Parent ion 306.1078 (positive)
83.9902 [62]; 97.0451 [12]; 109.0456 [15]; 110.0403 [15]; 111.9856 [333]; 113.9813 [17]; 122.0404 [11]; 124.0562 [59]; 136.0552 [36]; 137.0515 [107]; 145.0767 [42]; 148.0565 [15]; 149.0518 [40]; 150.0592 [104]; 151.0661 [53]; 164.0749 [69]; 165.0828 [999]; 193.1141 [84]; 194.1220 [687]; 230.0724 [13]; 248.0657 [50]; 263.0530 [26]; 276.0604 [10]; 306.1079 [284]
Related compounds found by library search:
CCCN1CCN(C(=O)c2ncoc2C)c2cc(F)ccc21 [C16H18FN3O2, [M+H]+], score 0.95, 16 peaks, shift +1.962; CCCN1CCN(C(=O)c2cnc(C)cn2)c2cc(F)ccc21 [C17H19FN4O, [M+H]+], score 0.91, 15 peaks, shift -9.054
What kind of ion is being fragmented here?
[M+H]+
Mass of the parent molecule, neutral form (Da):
305.0998
So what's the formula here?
C15H16FN3OS
What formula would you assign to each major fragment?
194.1220 C11H15FN2+; 193.1141 C11H14FN2+; 165.0828 C9H10FN2+; 150.0592 C8H7FN2+; 111.9856 C4H2NOS+
Putative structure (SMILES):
CCCN1CCN(C(=O)c2cscn2)c2cc(F)ccc21
Instrument:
Bruker timsTOF Pro 2
Collision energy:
20/40/60 eV combined
CCS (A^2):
166.3
